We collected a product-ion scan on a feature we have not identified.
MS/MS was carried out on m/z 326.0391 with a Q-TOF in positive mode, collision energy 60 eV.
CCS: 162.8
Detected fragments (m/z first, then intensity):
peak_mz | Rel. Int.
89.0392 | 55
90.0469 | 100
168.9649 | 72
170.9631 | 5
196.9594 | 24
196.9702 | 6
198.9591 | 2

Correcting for [M+H]+, the parent compound comes out at 326.0391 - 1.0073 = 325.0318 Da.
Elemental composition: C14H16BrNO3, +1.4 ppm, RDBE 7.
Fragment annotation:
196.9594 C8H6BrO+, loss of C6H11NO2
168.9649 C7H6Br+, loss of C7H11NO3
90.0469 C7H6+, loss of C7H11BrNO3
89.0392 C7H5+, loss of C7H12BrNO3
Parts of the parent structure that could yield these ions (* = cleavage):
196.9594 *C(=O)c1ccc(C)cc1Br
168.9649 *c1ccc(C)cc1Br
90.0469 *c1ccc(C)cc1*
89.0392 *c1ccc(C)cc1*
Best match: Cc1ccc(C(=O)N(CC(=O)O)CC2CC2)c(Br)c1 [C14H16BrNO3]
